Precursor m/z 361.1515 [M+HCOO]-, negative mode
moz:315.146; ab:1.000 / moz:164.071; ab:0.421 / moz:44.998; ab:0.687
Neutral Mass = 316.1535
Formula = C16H20N4O3
Fragments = 315.146 C16H19N4O3-, 164.071 C9H10NO2-
Smiles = c1c(NC(=O)Nc2ccc3c(c2)OC(C)(C)O3)c(CC)nn1C
Name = 1-(2,2-dimethyl-1,3-dioxaindan-5-yl)-3-(3-ethyl-1-methyl-1H-pyrazol-4-yl)urea
Instrument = Orbitrap ID-X
Collision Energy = NCE 15%
